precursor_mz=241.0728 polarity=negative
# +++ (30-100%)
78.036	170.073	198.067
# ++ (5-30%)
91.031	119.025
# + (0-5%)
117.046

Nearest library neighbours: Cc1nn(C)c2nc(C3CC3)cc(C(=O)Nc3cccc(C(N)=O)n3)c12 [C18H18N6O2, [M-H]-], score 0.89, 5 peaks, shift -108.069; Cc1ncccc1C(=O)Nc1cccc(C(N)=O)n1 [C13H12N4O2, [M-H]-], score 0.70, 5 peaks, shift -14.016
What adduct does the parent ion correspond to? [M-H]-
Possible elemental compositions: C12H18OS2 (+0.7 ppm), C12H10N4O2 (-1.2 ppm), C9H14ClF3N2 (+1.3 ppm), C9H16F2O3S (+5.2 ppm), C8H6N10 (+9.9 ppm); 20 CHNOPSFCl formulas within 10 ppm
State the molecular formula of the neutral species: C12H10N4O2
SMILES: NC(=O)c1cccc(NC(=O)c2ccncc2)n1
Which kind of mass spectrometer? Bruker timsTOF Pro 2
Collision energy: 40 eV
CCS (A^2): 153.8
